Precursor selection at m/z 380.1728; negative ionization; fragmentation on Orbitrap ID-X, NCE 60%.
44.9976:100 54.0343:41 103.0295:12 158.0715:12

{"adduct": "[M+HCOO]-", "formula": "C19H21N5O", "precursor_ion": "C20H22N5O3-", "smiles": "CN(C)c1cccc(C(=O)NCc2cc(-c3cccnc3)nn2C)c1"}
